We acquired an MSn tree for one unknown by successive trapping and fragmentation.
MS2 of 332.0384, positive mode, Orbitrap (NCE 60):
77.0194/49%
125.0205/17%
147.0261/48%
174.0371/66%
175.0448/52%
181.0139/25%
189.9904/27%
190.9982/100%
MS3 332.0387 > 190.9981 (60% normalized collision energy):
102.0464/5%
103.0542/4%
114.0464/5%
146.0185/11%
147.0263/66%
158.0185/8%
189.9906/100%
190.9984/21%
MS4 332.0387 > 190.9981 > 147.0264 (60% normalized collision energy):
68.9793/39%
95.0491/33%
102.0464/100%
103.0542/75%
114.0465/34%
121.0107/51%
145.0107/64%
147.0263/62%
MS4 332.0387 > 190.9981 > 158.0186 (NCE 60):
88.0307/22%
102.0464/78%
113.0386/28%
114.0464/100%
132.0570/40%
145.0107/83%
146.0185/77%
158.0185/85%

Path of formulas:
C14H13F3NOS2+ -(C4H6F3NO)-> C10H7S2+ -(CS)-> C9H7S+
C14H13F3NOS2+ -(C4H6F3NO)-> C10H7S2+ -(HS)-> C10H6S+
- Precursor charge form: [M+H-H2O]+
- Molecular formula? C14H14F3NO2S2
- Structure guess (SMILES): c1cc(-c2ccc(C(O)CNC(=O)CCC(F)(F)F)s2)cs1
